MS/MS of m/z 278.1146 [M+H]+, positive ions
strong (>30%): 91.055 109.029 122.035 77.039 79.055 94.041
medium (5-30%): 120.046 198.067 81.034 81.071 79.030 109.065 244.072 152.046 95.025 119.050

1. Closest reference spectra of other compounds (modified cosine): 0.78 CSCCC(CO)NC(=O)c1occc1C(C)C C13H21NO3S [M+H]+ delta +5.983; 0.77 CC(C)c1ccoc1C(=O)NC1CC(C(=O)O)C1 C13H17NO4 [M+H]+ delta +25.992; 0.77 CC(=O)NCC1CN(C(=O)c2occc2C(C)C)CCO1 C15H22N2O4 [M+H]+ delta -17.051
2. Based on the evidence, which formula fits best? C13H15N3O4
3. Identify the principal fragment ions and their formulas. 122.035 C5H4N3O+, 91.055 C7H7+, 77.039 C6H5+
4. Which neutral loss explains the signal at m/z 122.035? C8H12O3
5. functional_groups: carboxylic acid, amide, furan, pyrazole
6. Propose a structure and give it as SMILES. CC(C)c1ccoc1C(=O)Nc1ccn(CC(=O)O)n1
7. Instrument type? Bruker timsTOF Pro 2
8. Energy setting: 60 eV
9. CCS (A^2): 167.7
